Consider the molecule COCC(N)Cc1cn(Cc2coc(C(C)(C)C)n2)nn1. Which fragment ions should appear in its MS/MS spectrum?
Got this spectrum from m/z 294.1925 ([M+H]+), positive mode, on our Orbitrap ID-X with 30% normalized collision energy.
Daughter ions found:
strong (>30%): 138.0909 [C8H12NO+]
medium (5-30%): 57.0696 [C4H9+] 69.0695 80.0492 [C5H6N+] 82.0284 [C4H4NO+] 96.0440 98.0960 [C6H12N+] 100.0389 105.0695 110.0961 [C7H12N+] 144.1380 159.0548 169.0603
weak (<5%): 74.0596 [C3H8NO+] 141.0654
